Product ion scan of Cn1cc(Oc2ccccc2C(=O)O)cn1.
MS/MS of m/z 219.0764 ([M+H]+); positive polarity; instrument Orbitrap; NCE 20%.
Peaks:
Abundant [30-100%] at m/z 201.0659 / 219.0766.
Less abundant [5-30%] at m/z 121.0284 / 174.0551.
